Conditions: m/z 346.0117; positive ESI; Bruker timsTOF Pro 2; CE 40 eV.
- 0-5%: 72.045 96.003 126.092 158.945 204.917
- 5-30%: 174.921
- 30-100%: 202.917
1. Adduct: [M+H]+
2. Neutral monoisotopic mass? 345.0034
3. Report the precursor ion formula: C13H17BrNO3S+
4. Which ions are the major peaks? 202.917 C6H4BrOS+; 174.921 C5H4BrS+; 126.092 C7H12NO+
5. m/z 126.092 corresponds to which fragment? C7H12NO+
6. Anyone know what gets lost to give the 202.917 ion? C7H13NO2
7. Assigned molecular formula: C13H16BrNO3S
8. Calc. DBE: 6
9. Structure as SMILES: C(CS(=O)(=O)c1cccc(Br)c1)C(=O)NC1CCC1
